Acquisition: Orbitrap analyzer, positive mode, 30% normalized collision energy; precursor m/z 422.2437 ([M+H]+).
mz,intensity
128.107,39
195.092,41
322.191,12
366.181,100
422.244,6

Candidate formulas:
C25H31N3O3 (-0.3 ppm), C18H37ClN5O2P (-2.2 ppm), C18H36FN5OS2 (+4.5 ppm); 34 CHNOPSFCl formulas within 5 ppm
What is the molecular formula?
C25H31N3O3
Which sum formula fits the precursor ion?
C25H32N3O3+
Molecular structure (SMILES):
CC(C)(C)OC(=O)N1CCC(C(CO)n2c(-c3ccccc3)nc3ccccc32)CC1
